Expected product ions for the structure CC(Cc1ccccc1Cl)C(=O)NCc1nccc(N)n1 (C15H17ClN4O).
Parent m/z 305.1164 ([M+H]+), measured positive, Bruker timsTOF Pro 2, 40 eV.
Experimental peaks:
# Tall (>30%)
125.0161 / 125.0829
# Medium (5-30%)
96.0566 / 108.0565 / 109.0643
# Short (<5%)
81.0456 / 153.0472
CCS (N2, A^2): 166.5
